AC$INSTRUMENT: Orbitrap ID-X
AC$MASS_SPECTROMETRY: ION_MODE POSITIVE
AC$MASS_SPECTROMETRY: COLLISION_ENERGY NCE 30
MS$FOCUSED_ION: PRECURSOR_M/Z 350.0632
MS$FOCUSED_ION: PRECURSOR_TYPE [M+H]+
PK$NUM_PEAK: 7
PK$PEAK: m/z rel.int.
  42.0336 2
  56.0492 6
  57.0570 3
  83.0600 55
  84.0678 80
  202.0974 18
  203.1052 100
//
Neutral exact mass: 349.0555
What's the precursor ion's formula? C15H16N3O3S2+
Major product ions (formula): 203.1052 C11H13N3O+, 202.0974 C11H12N3O+, 84.0678 C4H8N2+, 83.0600 C4H7N2+
Deduce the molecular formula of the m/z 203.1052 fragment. C11H13N3O+
Proposed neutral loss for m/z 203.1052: C4H3O2S2
Top-ranked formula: C15H15N3O3S2
RDBE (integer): 10
Which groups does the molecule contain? aniline nitrogen, sulfonamide, benzene ring, thiophene, pyrazole
Proposed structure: Cc1c(NS(=O)(=O)c2cccs2)c(=O)n(-c2ccccc2)n1C
